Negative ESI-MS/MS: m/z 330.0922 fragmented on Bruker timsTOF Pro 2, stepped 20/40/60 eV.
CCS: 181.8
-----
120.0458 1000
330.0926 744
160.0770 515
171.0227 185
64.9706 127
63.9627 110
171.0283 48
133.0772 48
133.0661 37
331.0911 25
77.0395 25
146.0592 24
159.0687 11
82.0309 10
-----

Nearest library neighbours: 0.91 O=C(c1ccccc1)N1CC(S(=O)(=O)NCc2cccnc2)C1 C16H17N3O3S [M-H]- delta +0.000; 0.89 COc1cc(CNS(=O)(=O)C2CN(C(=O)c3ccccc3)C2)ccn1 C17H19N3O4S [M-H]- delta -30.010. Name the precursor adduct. [M-H]-. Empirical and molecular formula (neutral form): C16H17N3O3S. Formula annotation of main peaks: 171.0227 C6H7N2O2S-, 160.0770 C10H10NO-, 120.0458 C7H6NO-. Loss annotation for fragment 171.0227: C10H9NO. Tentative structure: O=C(c1ccccc1)N1CC(S(=O)(=O)NCc2ccccn2)C1.
